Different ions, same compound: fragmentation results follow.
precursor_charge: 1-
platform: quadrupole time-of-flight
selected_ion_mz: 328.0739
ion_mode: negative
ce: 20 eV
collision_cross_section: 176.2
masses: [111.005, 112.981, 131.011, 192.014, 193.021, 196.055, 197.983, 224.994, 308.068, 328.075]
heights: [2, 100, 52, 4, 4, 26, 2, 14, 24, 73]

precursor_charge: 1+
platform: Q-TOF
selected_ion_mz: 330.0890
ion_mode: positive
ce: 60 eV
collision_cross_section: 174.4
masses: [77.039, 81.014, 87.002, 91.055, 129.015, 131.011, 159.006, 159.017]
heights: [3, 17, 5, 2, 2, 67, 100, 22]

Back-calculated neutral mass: 329.0812 from 328.0739 as [M-H]-, 329.0817 from 330.0890 as [M+H]+.
{"formula": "C14H14F3N3OS", "fragments": "from the [M+H]+ precursor, 159.006 C7H2F3O+, 131.011 C6H2F3+, 87.002 C2H3N2S+, 77.039 C6H5+", "smiles": "CC(C)(C)c1nnc(CNC(=O)c2ccc(F)c(F)c2F)s1"}
